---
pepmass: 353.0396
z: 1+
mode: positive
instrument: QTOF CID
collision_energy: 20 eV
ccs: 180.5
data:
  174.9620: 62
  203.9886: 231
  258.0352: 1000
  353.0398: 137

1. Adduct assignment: [M+H]+
2. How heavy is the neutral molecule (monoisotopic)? 352.0318
3. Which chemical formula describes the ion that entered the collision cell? C12H18ClN2O4S2+
4. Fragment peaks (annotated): 258.0352 C11H13ClNO2S+; 203.9886 C7H7ClNO2S+; 174.9620 C6H4ClO2S+
5. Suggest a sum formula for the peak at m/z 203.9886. C7H7ClNO2S+
6. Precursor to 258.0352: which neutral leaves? CH5NO2S
7. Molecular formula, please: C12H17ClN2O4S2
8. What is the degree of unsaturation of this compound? 5
9. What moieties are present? sulfonamide, benzene ring, piperidine, aryl chloride
10. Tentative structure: CS(=O)(=O)NC1CCCN(S(=O)(=O)c2cccc(Cl)c2)C1
